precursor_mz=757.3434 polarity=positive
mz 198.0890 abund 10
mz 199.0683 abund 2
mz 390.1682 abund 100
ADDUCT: [2M+Na]+
FORMULA: C22H25NO4
PRECURSOR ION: C44H50N2NaO8+
FRAGMENTS: 390.1682 C22H25NNaO4+; 198.0890 C11H13NNaO+
SMILES: COc1cccc(C(C)(CC(=O)O)NC(=O)C2CCCc3ccccc32)c1
INSTRUMENT: Bruker timsTOF Pro 2
COLLISION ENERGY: 40 eV
CCS: 252.3
